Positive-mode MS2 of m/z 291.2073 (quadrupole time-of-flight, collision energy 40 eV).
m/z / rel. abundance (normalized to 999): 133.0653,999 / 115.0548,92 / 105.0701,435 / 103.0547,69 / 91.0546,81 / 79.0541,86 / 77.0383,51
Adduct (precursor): [M+H]+
Formula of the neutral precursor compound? C17H26N2O2
Structure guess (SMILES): CCc1ccccc1C(=O)N1CCN(C(CC)CO)CC1
